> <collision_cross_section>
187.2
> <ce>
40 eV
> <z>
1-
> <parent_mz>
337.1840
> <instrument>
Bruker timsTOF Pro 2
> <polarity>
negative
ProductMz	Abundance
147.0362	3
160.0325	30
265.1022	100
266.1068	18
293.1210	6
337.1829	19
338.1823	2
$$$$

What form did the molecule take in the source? [M-H]-. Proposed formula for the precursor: C20H22FN4-. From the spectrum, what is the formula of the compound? C20H23FN4. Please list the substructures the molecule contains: tertiary amine, benzene ring, pyrimidine, aryl fluoride. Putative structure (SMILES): CCN(CC)Cc1cccc(CNc2ncnc3ccc(F)cc23)c1. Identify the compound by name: N-({3-[(diethylamino)methyl]phenyl}methyl)-6-fluoroquinazolin-4-amine.
